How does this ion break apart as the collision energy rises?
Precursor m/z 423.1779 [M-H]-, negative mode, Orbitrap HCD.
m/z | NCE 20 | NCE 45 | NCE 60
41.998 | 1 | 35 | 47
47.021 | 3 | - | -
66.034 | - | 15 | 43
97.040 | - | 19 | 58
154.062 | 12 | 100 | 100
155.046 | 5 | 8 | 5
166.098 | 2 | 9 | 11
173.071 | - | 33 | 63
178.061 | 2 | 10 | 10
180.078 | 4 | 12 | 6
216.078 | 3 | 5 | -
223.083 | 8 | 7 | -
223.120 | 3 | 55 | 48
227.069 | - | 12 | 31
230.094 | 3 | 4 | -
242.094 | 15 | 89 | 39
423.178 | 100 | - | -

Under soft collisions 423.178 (C21H23N6O4-) leads; under hard collisions 154.062 (C6H8N3O2-) leads.
fragments: 242.094 C13H12N3O2-; 223.120 C10H15N4O2-; 180.078 C8H10N3O2-; 178.061 C8H8N3O2-; 166.098 C8H12N3O-; 154.062 C6H8N3O2-; 97.040 C4H5N2O-; 66.034 C4H4N-
formula: C21H24N6O4
smiles: COc1ccccc1-c1cc(C(=O)N2CCN(c3cc(=O)n(C)c(=O)n3C)CC2)[nH]n1
